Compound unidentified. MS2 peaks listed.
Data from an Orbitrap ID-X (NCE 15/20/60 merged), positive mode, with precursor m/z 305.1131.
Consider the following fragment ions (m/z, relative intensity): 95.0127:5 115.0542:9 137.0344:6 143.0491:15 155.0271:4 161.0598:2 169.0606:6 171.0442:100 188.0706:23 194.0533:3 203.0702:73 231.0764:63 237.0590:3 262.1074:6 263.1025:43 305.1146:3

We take [M+H]+, so the intact neutral weighs 305.1131 - 1.0073 = 304.1058 Da.
My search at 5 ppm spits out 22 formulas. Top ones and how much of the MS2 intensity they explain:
C15H16N2O5 -0.3 ppm, 98%
C7H18ClFN6O4 -1.3 ppm, 91%
C9H17N6O4P +3.1 ppm, 96%
C15H16N2O5 accounts for the largest share of fragment intensity and is selected (-0.3 ppm, RDBE 9).
Formulas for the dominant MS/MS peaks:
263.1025 C13H15N2O4+, loss of ketene (C2H2O)
231.0764 C12H11N2O3+, loss of C3H6O2
203.0702 C12H11O3+, loss of C3H6N2O2
188.0706 C11H10NO2+, loss of C4H7NO3
171.0442 C11H7O2+, loss of C4H10N2O3
These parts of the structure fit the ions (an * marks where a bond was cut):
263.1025 *N1C(=O)NC2(C)Oc3ccccc3C1C2C(=O)OC
203.0702 *C1c2ccccc2OC(*)(C)C1C(=O)OC
Verdict: (Chimeric precursor selection), formula C15H16N2O5, SMILES COC(=O)C1C2c3ccccc3OC1(C)NC(=O)N2C(C)=O.
